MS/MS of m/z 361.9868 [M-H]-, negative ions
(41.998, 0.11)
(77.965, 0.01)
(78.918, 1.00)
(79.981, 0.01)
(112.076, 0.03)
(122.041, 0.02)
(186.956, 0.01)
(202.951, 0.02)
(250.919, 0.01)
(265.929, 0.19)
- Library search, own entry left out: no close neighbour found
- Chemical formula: C13H15BrFNO3S
- Informative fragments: 78.918 = bromide, 41.998 = cyanate
- Detected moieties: amide; sulfonamide; benzene ring; aryl fluoride; aryl bromide
- Structure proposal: Cc1cc(S(=O)(=O)NC(=O)C2CC2(C)C)cc(Br)c1F
- Which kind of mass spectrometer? Orbitrap ID-X
- Which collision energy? NCE 60%
